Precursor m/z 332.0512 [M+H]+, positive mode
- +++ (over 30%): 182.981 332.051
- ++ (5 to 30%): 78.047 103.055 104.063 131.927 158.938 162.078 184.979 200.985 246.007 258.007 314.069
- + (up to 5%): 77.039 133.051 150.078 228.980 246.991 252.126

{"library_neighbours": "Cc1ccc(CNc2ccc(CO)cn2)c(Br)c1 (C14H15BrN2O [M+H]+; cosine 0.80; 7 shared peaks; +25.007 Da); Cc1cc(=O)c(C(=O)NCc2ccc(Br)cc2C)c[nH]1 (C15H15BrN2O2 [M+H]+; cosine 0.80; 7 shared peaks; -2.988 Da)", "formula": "C14H14BrN5", "fragments": "252.126 C14H14N5+, 182.981 C8H8Br+, 162.078 C7H8N5+, 150.078 C6H8N5+, 104.063 C8H8+, 103.055 C8H7+", "smiles": "Cc1cc(Br)ccc1CNc1ncnc2c1ncn2C", "name": "N-[(4-bromo-2-methylphenyl)methyl]-9-methyl-9H-purin-6-amine", "instrument": "Bruker timsTOF Pro 2", "collision_energy": "20/40/60 eV combined", "ccs": "239.3"}
